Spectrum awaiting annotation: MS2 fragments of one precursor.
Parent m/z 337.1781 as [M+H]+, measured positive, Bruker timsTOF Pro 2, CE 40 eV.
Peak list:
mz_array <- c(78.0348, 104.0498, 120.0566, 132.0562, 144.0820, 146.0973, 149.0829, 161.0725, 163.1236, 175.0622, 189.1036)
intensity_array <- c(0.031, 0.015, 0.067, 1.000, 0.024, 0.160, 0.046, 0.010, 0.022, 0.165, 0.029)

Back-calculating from [M+H]+, 337.1781 - 1.0073 yields a neutral mass of 336.1708 Da.
Even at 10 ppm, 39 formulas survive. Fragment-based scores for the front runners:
C15H21FN6O2 -0.5 ppm, 100%
C16H25N4O2P -2.0 ppm, 100%
C17H25ClN4O -2.6 ppm, 100%
C18H20N6O +2.9 ppm, 100%
C15H24N6OS -7.2 ppm, 100%
Coverage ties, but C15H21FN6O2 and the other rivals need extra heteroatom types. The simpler C18H20N6O is right (+2.9 ppm; RDBE 12).
Going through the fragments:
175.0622 C8H7N4O+, loss of C10H14N2
149.0829 C7H9N4+, loss of C11H12N2O
146.0973 C10H12N+, loss of C8H9N5O
132.0562 C7H6N3+, loss of C11H15N3O
120.0566 C6H6N3+, loss of C12H15N3O
78.0348 C5H4N+, loss of C13H17N5O
We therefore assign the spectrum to O=C(NCc1nnc2ccccn12)NC1CCN(c2ccccc2)C1, a compound of formula C18H20N6O.
